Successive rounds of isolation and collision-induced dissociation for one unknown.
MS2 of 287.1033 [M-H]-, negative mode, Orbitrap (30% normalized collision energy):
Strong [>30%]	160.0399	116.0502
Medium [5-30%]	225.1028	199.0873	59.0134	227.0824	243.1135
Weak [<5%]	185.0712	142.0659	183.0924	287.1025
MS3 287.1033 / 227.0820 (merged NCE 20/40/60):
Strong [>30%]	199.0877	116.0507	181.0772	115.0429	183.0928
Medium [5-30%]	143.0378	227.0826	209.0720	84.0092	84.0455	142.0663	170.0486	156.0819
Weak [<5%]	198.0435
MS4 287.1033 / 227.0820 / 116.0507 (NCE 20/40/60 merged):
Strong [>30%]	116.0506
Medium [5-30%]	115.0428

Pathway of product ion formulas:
C15H15N2O4-, minus C2H4O2 gives C13H11N2O2-, minus C5H5NO2 gives C8H6N-
1. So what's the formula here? C15H16N2O4
2. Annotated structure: O=C(O)CC1CN(C(=O)c2cc3ccccc3[nH]2)CCO1
